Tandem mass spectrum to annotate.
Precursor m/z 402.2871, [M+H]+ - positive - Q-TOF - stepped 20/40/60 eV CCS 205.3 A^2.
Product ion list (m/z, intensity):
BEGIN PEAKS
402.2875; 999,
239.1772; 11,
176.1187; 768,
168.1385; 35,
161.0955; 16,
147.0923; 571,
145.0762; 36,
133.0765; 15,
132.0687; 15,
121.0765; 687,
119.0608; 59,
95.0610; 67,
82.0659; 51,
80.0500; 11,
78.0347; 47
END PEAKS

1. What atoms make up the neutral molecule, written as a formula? C22H35N5O2
2. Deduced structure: C(=O)(CCN1CCN(c2ccccn2)CC1)NC1CC(N2CCOCC2)C1(C)C
